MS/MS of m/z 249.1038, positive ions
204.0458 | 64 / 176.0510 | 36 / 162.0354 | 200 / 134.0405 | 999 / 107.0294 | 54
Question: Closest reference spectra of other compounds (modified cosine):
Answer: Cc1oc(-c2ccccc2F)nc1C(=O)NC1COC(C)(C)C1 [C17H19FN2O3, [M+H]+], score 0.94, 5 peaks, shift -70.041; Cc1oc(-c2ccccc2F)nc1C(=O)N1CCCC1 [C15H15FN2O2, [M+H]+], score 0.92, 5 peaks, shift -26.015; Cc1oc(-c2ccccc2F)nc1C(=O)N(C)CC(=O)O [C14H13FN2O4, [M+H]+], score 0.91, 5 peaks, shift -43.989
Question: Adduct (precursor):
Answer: [M+H]+
Question: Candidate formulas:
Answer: C13H13FN2O2 (+1.7 ppm), C12H18ClFO2 (-5.7 ppm), C16H12N2O (+6.3 ppm), C8H13F5N2O (+6.9 ppm), C7H15F3N2O4 (-7.5 ppm); 17 CHNOPSFCl formulas within 10 ppm
Question: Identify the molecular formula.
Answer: C13H13FN2O2
Question: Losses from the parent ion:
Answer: C2H7N (dimethylamine or ethylamine) to 204.0458
Question: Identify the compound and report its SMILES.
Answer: N(C)(C)C(=O)c1nc(-c2ccccc2F)oc1C
Question: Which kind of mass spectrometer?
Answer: Bruker timsTOF Pro 2
Question: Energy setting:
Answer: 40 eV
Question: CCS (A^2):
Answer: 152.3
